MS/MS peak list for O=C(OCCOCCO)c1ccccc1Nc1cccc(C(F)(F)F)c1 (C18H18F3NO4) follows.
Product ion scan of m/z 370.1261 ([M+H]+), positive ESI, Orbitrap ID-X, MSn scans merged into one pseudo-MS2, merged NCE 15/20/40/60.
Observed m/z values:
strong (>30%): 167.0730 264.0632
medium (5-30%): 195.0680 196.0558 216.0621 244.0570
weak (<5%): 195.0479 235.0606 263.0555
